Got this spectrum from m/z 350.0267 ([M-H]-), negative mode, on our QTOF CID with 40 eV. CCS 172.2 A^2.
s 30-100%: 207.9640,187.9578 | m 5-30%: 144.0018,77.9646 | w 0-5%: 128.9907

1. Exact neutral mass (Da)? 351.0343
2. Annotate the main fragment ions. 207.9640 C6H4ClFNO2S-, 187.9578 C6H3ClNO2S-, 77.9646 NO2S-
3. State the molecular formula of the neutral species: C13H15ClFNO5S
4. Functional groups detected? carboxylic acid, sulfonamide, benzene ring, aryl fluoride, aryl chloride
5. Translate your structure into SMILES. O=C(O)C1(CNS(=O)(=O)c2cccc(Cl)c2F)CCOCC1
